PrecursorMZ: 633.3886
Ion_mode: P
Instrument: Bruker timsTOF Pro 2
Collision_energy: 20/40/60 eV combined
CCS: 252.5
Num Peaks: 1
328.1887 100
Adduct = [2M+Na]+
Formula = C18H27NO3
Fragments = 328.1887 C18H27NNaO3+
